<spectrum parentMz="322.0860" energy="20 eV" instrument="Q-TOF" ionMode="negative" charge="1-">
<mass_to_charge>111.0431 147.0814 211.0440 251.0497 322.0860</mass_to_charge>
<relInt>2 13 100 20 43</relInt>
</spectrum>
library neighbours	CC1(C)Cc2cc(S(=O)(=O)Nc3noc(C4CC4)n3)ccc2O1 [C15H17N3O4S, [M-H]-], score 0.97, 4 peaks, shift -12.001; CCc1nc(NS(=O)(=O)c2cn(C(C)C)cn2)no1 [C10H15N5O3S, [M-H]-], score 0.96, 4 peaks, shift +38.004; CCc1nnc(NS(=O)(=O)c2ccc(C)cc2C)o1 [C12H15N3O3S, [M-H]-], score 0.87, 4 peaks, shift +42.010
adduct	[M-H]-
candidate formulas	C17H14ClN5 (-1.5 ppm), C14H17N3O4S (-2.2 ppm), C16H18ClNO4 (+2.6 ppm), C16H19Cl2N3 (-7.2 ppm); 62 CHNOPSFCl formulas within 10 ppm
formula	C14H17N3O4S
smiles	CCc1nc(NS(=O)(=O)c2cccc3c2OC(C)(C)C3)no1
name	N-(5-ethyl-1,2,4-oxadiazol-3-yl)-2,2-dimethyl-2,3-dihydro-1-benzofuran-7-sulfonamide
